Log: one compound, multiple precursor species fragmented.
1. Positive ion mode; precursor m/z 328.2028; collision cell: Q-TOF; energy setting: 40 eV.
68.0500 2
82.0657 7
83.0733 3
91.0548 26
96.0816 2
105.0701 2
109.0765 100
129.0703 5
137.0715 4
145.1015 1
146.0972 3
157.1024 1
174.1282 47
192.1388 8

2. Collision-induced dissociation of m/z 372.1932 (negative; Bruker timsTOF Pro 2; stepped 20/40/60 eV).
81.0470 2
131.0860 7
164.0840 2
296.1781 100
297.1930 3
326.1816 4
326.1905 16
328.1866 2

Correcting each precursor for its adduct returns 327.1955 from 328.2028 as [M+H]+, 327.1950 from 372.1932 as [M+HCOO]-.
FORMULA	C19H25N3O2
FRAGMENTS	from the [M+HCOO]- precursor, 296.1781 C18H22N3O-; 131.0860 C10H11-
SMILES	c1(C2(CO)CCCN(C(=O)Cc3c(C)n[nH]c3C)C2)ccccc1
NAME	2-(3,5-dimethyl-1H-pyrazol-4-yl)-1-[3-(hydroxymethyl)-3-phenylpiperidin-1-yl]ethan-1-one
